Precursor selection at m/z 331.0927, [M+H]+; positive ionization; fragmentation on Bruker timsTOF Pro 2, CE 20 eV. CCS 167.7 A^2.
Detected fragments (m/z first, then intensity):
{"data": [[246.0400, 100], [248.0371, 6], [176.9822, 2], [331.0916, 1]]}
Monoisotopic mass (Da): 330.0850. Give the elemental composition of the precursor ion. C14H17F2N2O3S+. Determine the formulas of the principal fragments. 246.0400 C10H10F2NO2S+. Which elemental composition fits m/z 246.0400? C10H10F2NO2S+. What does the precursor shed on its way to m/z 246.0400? C4H7NO. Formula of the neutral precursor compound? C14H16F2N2O3S. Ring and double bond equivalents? 7. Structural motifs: amide; sulfonamide; benzene ring; pyrrolidine; aryl fluoride. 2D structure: O=C(NC1CC1)C1CCCN1S(=O)(=O)c1cccc(F)c1F.
